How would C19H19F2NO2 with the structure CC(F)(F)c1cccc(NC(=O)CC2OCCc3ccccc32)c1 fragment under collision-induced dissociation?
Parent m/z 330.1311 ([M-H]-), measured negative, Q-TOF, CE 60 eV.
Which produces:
**BIG PEAKS, 30-100%** 116.0509, 136.0570
**MID-SIZE PEAKS, 5-30%** 156.0634
